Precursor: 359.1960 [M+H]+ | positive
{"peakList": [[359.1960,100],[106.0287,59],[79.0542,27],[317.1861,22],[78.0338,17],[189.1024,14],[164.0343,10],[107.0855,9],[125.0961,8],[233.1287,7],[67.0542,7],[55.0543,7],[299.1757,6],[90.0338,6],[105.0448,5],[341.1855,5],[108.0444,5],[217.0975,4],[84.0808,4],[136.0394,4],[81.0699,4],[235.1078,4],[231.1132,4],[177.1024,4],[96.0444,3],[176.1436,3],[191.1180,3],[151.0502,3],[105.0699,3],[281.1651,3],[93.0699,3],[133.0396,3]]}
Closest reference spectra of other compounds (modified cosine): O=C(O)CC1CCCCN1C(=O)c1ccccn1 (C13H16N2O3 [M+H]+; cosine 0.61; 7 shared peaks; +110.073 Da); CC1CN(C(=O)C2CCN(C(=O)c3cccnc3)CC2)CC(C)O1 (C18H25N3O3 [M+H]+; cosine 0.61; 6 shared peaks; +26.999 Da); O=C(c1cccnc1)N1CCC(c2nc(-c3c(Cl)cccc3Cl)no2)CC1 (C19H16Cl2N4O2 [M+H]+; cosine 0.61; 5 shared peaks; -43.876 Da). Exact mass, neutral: 358.1893. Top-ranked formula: C20H26N2O4. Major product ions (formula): 317.1861 C18H25N2O3+; 189.1024 C11H13N2O+; 164.0343 C8H6NO3+; 125.0961 C8H13O+; 107.0855 C8H11+; 106.0287 C6H4NO+; 79.0542 C6H7+; 78.0338 C5H4N+. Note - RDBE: 9. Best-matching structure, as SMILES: COC(=O)c1ccnc(C(=O)N2CC(C)(C)OC3(CC4CCC3C4)C2)c1. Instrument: Orbitrap ID-X. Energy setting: merged NCE 20/45/60.
